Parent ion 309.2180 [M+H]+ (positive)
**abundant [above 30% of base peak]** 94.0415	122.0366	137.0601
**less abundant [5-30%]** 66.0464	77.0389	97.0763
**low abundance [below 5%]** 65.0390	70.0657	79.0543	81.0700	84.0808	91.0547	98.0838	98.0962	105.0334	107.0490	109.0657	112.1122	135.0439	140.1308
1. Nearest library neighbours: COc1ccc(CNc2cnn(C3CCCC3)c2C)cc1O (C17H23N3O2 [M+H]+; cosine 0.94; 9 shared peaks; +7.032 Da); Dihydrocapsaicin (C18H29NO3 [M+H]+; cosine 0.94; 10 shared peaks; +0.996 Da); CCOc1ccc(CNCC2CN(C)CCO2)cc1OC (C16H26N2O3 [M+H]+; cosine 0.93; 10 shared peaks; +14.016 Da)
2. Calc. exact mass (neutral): 308.2100
3. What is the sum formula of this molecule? C17H28N2O3
4. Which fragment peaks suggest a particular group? 107.0490 = hydroxybenzyl; 91.0547 = benzyl/tropylium; 77.0389 = phenyl
5. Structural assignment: COc1cc(CN2CCN(CC(C)(C)O)CC2C)ccc1O
6. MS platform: Bruker timsTOF Pro 2
7. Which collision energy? 60 eV
8. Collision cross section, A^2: 180.7
